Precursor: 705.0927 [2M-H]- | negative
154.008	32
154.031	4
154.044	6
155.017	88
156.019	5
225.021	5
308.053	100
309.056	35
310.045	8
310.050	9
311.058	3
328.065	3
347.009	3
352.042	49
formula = C16H16ClNO4S
fragments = 352.042 C16H15ClNO4S-
groups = sulfonamide; benzene ring; aryl chloride
smiles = N(C1CCOC1)S(=O)(=O)c1ccc(Oc2ccccc2Cl)cc1
name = 4-(2-chlorophenoxy)-N-(oxolan-3-yl)benzene-1-sulfonamide
instrument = Bruker timsTOF Pro 2
collision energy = 20/40/60 eV combined
